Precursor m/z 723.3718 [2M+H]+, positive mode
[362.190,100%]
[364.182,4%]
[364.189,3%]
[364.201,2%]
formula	C19H27N3O2S
precursor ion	C38H55N6O4S2+
fragments	362.190 C19H28N3O2S+
instrument	Bruker timsTOF Pro 2
collision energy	20 eV
ccs	264.4
